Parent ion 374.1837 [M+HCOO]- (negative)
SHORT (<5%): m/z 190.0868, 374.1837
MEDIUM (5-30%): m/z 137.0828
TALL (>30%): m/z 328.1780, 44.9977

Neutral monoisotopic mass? 329.1852
Assigned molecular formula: C17H23N5O2
Top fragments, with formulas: 328.1780 C17H22N5O2-; 137.0828 C6H9N4-
Which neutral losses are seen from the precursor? CH2O2 (formic acid from the adduct) to 328.1780
Structural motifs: alcohol; urea; benzene ring
Assigned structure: Cc1nc2n(n1)CCN(C(=O)NCc1ccc(C(C)(C)O)cc1)C2
Instrument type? Orbitrap ID-X
CE: 15% (normalized)
